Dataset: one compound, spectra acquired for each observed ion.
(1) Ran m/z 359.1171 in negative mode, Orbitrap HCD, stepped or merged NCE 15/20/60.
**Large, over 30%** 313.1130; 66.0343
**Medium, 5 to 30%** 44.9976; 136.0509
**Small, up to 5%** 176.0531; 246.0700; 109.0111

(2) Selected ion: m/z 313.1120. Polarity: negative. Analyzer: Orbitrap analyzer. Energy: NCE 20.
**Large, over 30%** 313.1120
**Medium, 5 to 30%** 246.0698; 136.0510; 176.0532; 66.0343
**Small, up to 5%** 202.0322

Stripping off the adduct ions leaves 314.1189 from 359.1171 as [M+HCOO]-; 314.1193 from 313.1120 as [M-H]-.
Q: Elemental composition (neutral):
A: C16H18N4OS
Q: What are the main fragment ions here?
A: from the [M+HCOO]- precursor, 313.1130 C16H17N4OS-, 246.0700 C12H12N3OS-, 176.0531 C10H10NS-, 136.0509 C6H6N3O-, 66.0343 C4H4N-
Q: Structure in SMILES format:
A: Cc1n[nH]c(C)c1NC(=O)CC(c1ccsc1)n1cccc1
Q: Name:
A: EiM08-39301
